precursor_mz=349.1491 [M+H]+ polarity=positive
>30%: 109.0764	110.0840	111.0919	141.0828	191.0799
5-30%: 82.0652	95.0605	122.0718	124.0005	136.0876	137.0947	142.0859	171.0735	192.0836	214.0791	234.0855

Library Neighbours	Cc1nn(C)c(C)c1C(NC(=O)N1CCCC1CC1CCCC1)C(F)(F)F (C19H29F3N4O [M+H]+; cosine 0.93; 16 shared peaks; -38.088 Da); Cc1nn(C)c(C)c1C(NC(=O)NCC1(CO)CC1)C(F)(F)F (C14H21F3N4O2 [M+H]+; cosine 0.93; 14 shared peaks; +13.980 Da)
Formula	C14H19F3N4O3
Smiles	Cc1nn(C)c(C)c1C(NC(=O)NC1CC(C(=O)O)C1)C(F)(F)F
Instrument	Bruker timsTOF Pro 2
Collision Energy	60 eV
Ccs	182.0
